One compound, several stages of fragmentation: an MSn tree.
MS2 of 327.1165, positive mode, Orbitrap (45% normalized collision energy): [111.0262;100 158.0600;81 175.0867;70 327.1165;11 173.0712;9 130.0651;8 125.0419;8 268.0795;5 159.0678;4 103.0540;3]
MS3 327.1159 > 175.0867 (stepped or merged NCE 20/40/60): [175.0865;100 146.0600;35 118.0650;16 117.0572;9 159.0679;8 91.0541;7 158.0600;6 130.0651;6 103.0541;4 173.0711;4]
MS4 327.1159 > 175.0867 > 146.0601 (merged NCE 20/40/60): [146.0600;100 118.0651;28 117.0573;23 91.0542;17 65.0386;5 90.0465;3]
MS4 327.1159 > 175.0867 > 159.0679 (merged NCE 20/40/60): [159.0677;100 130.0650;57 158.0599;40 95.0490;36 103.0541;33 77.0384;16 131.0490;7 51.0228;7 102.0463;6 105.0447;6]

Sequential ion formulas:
C18H19N2O2S+ -(C8H8OS)-> C10H11N2O+ -(CH3N)-> C9H8NO+
C18H19N2O2S+ -(C8H8OS)-> C10H11N2O+ -(H2N)-> C10H9NO+
Q: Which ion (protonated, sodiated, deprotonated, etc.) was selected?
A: [M+H]+
Q: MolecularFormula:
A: C18H18N2O2S
Q: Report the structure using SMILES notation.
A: c1(CCC(=O)NCc2cncc(-c3ccoc3)c2)sccc1C
